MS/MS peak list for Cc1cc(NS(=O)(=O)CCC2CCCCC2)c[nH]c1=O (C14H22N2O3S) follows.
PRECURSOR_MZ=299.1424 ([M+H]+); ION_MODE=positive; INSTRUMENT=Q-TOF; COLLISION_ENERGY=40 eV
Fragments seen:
77.039=0.024
81.056=0.036
91.055=0.060
96.045=0.025
97.054=0.336
107.062=0.206
124.064=1.000
299.144=0.060
Ion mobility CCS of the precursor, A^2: 180.7
